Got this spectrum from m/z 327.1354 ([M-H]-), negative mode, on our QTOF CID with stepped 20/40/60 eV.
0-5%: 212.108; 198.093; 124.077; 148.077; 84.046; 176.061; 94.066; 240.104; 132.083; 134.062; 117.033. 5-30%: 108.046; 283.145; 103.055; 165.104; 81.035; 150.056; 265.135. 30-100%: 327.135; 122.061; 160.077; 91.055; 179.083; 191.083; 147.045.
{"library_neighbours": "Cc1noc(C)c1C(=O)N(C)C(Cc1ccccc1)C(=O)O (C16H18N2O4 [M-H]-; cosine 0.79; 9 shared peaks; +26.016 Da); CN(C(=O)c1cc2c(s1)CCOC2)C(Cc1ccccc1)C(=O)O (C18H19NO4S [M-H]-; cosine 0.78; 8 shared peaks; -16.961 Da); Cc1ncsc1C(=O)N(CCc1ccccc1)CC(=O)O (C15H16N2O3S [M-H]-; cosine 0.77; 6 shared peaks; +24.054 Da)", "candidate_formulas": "C18H20N2O4 (+1.1 ppm), C12H26Cl2N4O2 (-1.8 ppm), C15H21FN2O5 (-2.4 ppm), C15H24ClF3O2 (+3.0 ppm); 52 CHNOPSFCl formulas within 10 ppm", "formula": "C18H20N2O4", "fragments": "283.145 C17H19N2O2-, 191.083 C10H11N2O2-, 179.083 C9H11N2O2-, 160.077 C10H10NO-, 147.045 C9H7O2-, 122.061 C7H8NO-, 108.046 C6H6NO-, 91.055 C7H7-", "smiles": "Cc1nc(C2CC2)oc1C(=O)N(C)C(Cc1ccccc1)C(=O)O", "name": "2-[1-(2-cyclopropyl-4-methyl-1,3-oxazol-5-yl)-N-methylformamido]-3-phenylpropanoic acid"}
